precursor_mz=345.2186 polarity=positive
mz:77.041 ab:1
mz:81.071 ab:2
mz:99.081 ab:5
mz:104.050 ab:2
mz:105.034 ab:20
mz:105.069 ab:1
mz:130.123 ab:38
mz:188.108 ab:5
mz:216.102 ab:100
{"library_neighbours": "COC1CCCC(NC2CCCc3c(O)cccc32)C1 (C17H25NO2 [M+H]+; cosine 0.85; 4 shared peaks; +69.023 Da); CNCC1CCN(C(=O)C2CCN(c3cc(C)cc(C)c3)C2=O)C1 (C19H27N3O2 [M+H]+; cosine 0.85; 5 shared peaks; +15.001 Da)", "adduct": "[M+H]+", "formula": "C20H28N2O3", "fragments": "216.102 C13H14NO2+, 188.108 C12H14NO+, 130.123 C7H16NO+, 105.034 C7H5O+, 99.081 C6H11O+", "rdbe": "8", "smiles": "CN(CC1CCCCO1)C(=O)C1CCCCN1C(=O)c1ccccc1", "instrument": "Bruker timsTOF Pro 2", "collision_energy": "40 eV", "ccs": "265.6"}
